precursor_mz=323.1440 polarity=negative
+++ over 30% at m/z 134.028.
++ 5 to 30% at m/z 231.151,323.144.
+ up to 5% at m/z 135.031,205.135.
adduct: [M-H]-
candidate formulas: C16H24N2O3S (+1.6 ppm), C14H26F2N2S2 (+2.2 ppm), C15H29ClO3S (-4.1 ppm), C12H24N2O8 (-6.1 ppm), C16H27ClF2S (+7.0 ppm); 40 CHNOPSFCl formulas within 10 ppm
formula: C16H24N2O3S
fragments: 231.151 C14H19N2O-, 205.135 C12H17N2O-, 134.028 C4H8NO2S-
smiles: CC(C)(CNC(=O)N1CCS(=O)(=O)CC1)Cc1ccccc1
name: N-(2,2-dimethyl-3-phenylpropyl)-1,1-dioxo-1lambda6-thiomorpholine-4-carboxamide
instrument: Bruker timsTOF Pro 2
collision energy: 20 eV
ccs: 176.8
